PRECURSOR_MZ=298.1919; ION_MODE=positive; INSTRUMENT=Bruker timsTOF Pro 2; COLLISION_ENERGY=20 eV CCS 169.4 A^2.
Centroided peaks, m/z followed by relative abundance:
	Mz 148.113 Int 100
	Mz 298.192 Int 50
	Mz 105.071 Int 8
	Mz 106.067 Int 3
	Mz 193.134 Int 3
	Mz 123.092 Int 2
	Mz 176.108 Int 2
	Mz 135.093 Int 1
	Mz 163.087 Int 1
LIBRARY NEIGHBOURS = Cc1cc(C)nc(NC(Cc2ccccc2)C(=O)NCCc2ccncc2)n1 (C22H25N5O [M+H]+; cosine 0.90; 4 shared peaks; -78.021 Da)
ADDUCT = [M+H]+
FORMULA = C18H23N3O
SMILES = CN(CCc1ccccc1)CC(=O)NCCc1ccccn1
